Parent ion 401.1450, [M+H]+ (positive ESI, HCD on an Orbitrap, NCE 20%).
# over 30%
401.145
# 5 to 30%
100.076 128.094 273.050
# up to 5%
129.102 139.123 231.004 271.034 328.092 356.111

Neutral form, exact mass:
400.1376
Candidate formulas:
C16H24ClF3N2O4 (+0.1 ppm), C22H25ClN2OS (+0.3 ppm), C23H20N4OS (+4.9 ppm); 77 CHNOPSFCl formulas within 5 ppm
Molecular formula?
C22H25ClN2OS
Annotate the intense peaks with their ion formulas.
356.111 C20H21ClN2S+; 273.050 C16H14ClS+; 271.034 C16H12ClS+; 128.094 C6H12N2O+; 100.076 C5H10NO+
Which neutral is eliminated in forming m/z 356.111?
C2H5O
Q: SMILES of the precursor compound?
OCCN1CCN(CCC=C2c3ccccc3Sc3ccc(Cl)cc32)CC1
Common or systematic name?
Zuclopenthixol
